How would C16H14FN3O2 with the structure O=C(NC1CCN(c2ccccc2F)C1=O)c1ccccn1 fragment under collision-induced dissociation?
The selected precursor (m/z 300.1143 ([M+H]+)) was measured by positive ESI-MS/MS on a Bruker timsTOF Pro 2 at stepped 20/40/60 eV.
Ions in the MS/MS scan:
m/z 77.039 <21> [C6H5+], 78.034 <56> [C5H4N+], 106.029 <18>, 122.041 <31> [C7H5FN+], 124.056 <100> [C7H7FN+], 149.072 <39>, 150.072 <24> [C9H9FN+], 178.067 <87> [C10H9FNO+], 282.104 <40> [C16H13FN3O+], 300.114 <74> [C16H15FN3O2+]
Collision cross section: 165.8
